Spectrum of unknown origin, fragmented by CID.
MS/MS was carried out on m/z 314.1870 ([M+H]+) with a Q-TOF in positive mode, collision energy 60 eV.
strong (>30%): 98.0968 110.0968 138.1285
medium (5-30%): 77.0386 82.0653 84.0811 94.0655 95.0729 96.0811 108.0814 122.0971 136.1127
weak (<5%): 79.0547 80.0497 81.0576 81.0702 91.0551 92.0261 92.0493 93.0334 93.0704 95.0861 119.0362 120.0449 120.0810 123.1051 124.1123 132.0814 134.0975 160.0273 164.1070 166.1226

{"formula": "C18H23N3O2", "smiles": "COc1ccccc1-c1noc(C2CCC3CC(C)CN3C2)n1"}
